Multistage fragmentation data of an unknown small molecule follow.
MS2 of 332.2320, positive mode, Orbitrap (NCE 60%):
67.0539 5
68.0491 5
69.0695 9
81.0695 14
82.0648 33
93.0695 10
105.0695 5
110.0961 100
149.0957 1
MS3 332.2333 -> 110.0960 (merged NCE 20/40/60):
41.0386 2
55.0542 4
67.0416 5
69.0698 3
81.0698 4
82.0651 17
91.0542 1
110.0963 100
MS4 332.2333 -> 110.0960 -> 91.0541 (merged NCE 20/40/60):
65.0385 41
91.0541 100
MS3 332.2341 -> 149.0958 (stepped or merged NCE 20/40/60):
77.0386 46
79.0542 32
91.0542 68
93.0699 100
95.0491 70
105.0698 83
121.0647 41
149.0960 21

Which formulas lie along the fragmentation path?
C19H30N3O2+ -(C12H18N2O2)-> C7H12N+ -(H5N)-> C7H7+
C19H30N3O2+ -(C9H17N3O)-> C10H13O+
Adduct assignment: [M+H]+. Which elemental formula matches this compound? C19H29N3O2. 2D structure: c1(CNC(=O)CNC2CCNC23CCC3)ccc(COCC)cc1.
